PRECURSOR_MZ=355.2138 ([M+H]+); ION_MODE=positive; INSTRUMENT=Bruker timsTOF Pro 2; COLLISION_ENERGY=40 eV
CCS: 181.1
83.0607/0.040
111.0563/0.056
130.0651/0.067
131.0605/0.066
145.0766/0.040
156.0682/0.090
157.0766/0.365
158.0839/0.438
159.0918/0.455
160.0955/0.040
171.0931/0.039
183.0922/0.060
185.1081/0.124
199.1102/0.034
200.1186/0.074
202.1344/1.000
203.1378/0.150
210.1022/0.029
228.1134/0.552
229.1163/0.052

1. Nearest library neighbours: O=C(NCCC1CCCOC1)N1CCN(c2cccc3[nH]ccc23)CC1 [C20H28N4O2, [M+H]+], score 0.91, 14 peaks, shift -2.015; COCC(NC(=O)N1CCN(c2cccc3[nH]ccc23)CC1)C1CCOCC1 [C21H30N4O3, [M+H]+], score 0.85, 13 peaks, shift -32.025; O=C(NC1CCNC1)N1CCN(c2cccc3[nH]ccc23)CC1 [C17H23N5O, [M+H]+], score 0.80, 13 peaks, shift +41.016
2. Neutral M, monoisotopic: 354.2056
3. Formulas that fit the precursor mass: C15H29F3N4S (+0.1 ppm), C12H28ClFN8O (+1.9 ppm), C20H26N4O2 (+2.7 ppm), C17H36ClO3P (-7.2 ppm), C13H31N4O5P (+9.4 ppm); 37 CHNOPSFCl formulas within 10 ppm
4. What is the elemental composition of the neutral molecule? C20H26N4O2
5. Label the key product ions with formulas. 228.1134 C13H14N3O+; 202.1344 C12H16N3+; 159.0918 C10H11N2+
6. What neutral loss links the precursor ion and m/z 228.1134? C7H13NO
7. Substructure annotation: aniline nitrogen; urea; benzene ring; indole; piperazine
8. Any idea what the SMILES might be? C=CC1OCCC1CNC(=O)N1CCN(c2cccc3[nH]ccc23)CC1
